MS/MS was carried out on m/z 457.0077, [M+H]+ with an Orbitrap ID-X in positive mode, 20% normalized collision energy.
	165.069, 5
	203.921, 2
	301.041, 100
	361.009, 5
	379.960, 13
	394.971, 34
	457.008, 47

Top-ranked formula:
C17H15BrClFN4O3
Seeing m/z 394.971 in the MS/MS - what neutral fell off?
C2H6O2
Proper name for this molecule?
Selumetinib
Elucidated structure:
Cn1cnc2c(F)c(Nc3ccc(Br)cc3Cl)c(C(=O)NOCCO)cc21
